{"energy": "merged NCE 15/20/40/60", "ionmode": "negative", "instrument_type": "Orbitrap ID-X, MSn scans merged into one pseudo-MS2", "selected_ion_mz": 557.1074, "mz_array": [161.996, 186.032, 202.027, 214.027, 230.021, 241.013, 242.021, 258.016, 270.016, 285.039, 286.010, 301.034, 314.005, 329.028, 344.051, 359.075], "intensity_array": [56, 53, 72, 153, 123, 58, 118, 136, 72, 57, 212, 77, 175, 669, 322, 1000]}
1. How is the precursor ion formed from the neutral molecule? [M+Cl]-
2. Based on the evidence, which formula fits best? C24H26O13
3. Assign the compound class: Phenylpropanoids and polyketides > Isoflavonoids > Isoflavonoid O-glycosides
4. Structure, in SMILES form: COc1cc(OC)c(-c2coc3cc(OC4OC(CO)C(O)C(O)C4O)c(OC)c(O)c3c2=O)cc1O
